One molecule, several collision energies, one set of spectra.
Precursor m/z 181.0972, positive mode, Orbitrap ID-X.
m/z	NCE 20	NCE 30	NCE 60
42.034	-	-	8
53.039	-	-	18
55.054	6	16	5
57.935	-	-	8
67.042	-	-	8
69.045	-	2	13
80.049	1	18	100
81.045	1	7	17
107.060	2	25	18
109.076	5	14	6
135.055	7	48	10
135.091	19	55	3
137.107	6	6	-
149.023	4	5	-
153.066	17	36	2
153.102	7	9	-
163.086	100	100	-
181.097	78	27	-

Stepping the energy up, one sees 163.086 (C9H11N2O+) lose its lead to 80.049 (C5H6N+).
{"adduct": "[M+H]+", "fragments": "163.086 C9H11N2O+, 153.066 C7H9N2O2+, 135.091 C8H11N2+, 135.055 C7H7N2O+, 109.076 C6H9N2+, 107.060 C6H7N2+, 81.045 C4H5N2+, 80.049 C5H6N+", "formula": "C9H12N2O2", "smiles": "CCn1cc(C(=O)O)c(C2CC2)n1"}
